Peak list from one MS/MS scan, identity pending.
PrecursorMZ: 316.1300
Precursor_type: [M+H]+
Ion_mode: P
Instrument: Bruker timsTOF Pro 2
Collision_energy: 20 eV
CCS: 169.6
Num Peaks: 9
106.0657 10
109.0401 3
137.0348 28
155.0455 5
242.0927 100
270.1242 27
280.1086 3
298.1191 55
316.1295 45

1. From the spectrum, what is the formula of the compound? C16H17N3O4
2. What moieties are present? carboxylic acid; amide; methoxy; benzene ring
3. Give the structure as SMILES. COc1ccc(C(=O)Nc2ccc(CC(C)C(=O)O)cc2)nn1
